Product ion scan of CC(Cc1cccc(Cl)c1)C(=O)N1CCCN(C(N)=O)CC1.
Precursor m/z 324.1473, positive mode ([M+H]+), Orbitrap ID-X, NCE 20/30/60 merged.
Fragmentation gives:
BEGIN PEAKS
125.015|999
101.107|770
127.086|404
307.121|343
153.046|319
144.113|239
281.142|191
58.065|119
324.147|80
99.091|78
84.080|57
99.055|54
238.099|38
56.049|34
73.076|31
151.030|27
END PEAKS
